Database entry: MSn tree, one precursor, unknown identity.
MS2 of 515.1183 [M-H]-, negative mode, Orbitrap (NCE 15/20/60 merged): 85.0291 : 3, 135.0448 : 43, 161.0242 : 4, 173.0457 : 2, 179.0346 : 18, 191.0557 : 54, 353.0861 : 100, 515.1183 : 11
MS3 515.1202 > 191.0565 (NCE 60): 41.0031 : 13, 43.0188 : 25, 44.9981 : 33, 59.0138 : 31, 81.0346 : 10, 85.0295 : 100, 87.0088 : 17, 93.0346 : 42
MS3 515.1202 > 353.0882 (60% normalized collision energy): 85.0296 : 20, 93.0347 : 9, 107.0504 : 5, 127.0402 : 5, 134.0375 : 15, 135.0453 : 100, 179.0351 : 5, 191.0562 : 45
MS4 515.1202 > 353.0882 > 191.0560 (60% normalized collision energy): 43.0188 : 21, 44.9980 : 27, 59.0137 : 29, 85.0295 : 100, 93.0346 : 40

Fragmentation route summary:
C25H23O12- -(C18H12O6)-> C7H11O6-
C25H23O12- -(C9H6O3)-> C16H17O9- -(C9H6O3)-> C7H11O6-
{"formula": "C25H24O12", "np_class": "Shikimates and Phenylpropanoids; Phenylpropanoids (C6-C3)", "smiles": "O=C(C=Cc1ccc(O)c(O)c1)OC1CC(O)(C(=O)O)CC(OC(=O)C=Cc2ccc(O)c(O)c2)C1O", "name": "Dicaffeoylquinic acid"}
